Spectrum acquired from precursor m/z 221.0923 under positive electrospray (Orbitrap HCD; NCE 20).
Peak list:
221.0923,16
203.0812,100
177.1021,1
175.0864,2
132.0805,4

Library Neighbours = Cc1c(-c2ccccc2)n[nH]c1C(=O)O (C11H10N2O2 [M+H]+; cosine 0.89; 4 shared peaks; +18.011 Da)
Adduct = [M+H]+
Candidate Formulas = C11H12N2O3 (+1.1 ppm), C9H14F2N2S (+2.0 ppm), C8H13FN2O4 (-4.1 ppm), C6H13ClN6O (+4.9 ppm)
Formula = C11H12N2O3
Fragments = 203.0812 C11H11N2O2+, 132.0805 C9H10N+
Neutral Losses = H2O (water) to 203.0812
Smiles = Cc1c(C(=O)O)cccc1N1CCNC1=O
